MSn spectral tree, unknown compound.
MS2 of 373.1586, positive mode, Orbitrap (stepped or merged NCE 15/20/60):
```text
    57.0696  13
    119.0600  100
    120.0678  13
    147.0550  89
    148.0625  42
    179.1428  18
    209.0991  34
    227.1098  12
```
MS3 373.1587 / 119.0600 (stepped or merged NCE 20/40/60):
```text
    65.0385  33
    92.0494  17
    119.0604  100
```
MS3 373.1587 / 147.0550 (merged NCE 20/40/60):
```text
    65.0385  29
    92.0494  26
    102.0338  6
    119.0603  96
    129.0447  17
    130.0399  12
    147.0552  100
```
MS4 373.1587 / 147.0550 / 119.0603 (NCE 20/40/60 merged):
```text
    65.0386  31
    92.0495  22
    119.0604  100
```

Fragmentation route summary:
C20H25N2O3S+, minus C13H18O3S gives C7H7N2+
C20H25N2O3S+, minus C12H18O2S gives C8H7N2O+, minus CO gives C7H7N2+
So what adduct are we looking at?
[M+H]+
Give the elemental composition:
C20H24N2O3S
Write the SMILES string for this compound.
Cc1cc(C(C)(C)C)cc(C)c1S(=O)(=O)N1CC(=O)Nc2ccccc21
Can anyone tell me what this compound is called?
4-(4-tert-butyl-2,6-dimethylphenyl)sulfonyl-1,3-dihydroquinoxalin-2-one
